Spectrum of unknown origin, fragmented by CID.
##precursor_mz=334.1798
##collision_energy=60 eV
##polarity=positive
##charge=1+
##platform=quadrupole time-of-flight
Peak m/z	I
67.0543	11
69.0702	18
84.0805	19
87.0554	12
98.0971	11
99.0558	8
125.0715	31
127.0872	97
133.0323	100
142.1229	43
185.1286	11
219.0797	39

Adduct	[M+H]+
Neutral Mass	333.1722
Precursor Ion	C14H28N3O4S+
Fragments	142.1229 C8H16NO+, 133.0323 C5H9O2S+, 127.0872 C6H11N2O+
Formula	C14H27N3O4S
Rdbe	3
Groups	tertiary amine, urea, morpholine
Smiles	C(NC(=O)NCCN1CC(C)OC(C)C1)C1CCS(=O)(=O)C1
